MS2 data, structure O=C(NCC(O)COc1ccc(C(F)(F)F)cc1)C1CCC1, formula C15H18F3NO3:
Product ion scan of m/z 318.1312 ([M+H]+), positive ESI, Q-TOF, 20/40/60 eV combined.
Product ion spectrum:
strong (>30%): 236.0899 [C10H13F3NO2+] 156.1024 [C8H14NO2+]
medium (5-30%): 318.1312 [C15H19F3NO3+] 201.0522 [C10H8F3O+] 218.0792 [C10H11F3NO+] 300.1198 [C15H17F3NO2+] 83.0496 [C5H7O+] 133.0449 301.1052 [C15H16F3O3+] 145.0265 [C7H4F3+] 153.0514 [C9H7F2+] 175.0367 [C8H6F3O+] 173.0579 [C9H8F3+]
weak (<5%): 127.0360
